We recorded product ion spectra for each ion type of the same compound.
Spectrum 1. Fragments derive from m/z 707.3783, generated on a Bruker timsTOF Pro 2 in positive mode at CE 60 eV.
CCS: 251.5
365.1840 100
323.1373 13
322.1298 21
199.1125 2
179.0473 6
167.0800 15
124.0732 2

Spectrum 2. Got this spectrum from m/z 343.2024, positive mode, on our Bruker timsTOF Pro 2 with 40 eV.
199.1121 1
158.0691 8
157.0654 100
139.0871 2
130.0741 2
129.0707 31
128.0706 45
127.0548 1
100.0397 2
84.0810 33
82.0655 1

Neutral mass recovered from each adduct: 342.1945 from 707.3783 as [2M+Na]+; 342.1951 from 343.2024 as [M+H]+.
formula	C20H26N2O3
fragments	from the [M+H]+ precursor, 157.0654 C11H9O+, 129.0707 C10H9+, 128.0706 C6H10NO2+, 84.0810 C5H10N+
smiles	CC(C)Oc1ccc2ccccc2c1CNC(=O)N1CCC(C)(O)C1
name	3-hydroxy-3-methyl-N-{[2-(propan-2-yloxy)naphthalen-1-yl]methyl}pyrrolidine-1-carboxamide
